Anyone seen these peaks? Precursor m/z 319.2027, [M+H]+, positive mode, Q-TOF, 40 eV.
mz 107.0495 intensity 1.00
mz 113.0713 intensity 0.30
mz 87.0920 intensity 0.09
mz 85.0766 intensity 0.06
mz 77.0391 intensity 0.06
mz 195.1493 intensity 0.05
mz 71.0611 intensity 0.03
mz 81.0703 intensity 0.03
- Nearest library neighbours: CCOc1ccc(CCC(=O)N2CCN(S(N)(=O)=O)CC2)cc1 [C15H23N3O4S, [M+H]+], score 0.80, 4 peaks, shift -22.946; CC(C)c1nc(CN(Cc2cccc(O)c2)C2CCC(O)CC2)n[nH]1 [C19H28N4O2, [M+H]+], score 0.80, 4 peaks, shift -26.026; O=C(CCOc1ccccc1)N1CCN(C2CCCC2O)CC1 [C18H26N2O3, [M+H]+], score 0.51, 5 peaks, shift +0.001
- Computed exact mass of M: 318.1943
- Formula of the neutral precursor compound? C18H26N2O3
- Formula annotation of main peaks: 113.0713 C5H9N2O+, 107.0495 C7H7O+, 87.0920 C4H11N2+
- Rings/DBs: 7
- 2D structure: CC(O)(CC(=O)N1CCN(Cc2ccc(O)cc2)CC1)C1CC1
